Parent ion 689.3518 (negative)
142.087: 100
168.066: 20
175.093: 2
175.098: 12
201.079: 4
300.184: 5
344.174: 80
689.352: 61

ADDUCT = [2M-H]-
FORMULA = C17H23N5O3
RDBE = 9
SMILES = O=C(Nc1ccc2nnc(C(C)C)n2c1)NC1CCC(C(=O)O)CC1
INSTRUMENT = Bruker timsTOF Pro 2
COLLISION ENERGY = 20/40/60 eV combined
CCS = 288.3
